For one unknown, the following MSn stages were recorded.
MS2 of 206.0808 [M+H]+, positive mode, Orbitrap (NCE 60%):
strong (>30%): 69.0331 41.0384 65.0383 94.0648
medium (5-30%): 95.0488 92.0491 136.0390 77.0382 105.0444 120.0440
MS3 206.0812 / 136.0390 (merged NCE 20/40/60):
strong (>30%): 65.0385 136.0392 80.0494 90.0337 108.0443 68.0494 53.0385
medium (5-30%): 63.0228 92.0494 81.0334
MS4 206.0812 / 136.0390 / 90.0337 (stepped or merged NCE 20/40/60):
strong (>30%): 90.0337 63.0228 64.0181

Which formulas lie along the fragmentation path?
C11H12NO3+, minus C4H6O gives C7H6NO2+, minus CH2O2 gives C6H4N+
Question: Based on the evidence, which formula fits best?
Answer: C11H11NO3
Question: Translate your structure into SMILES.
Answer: O=C(O)c1cccc(NC(=O)C2CC2)c1
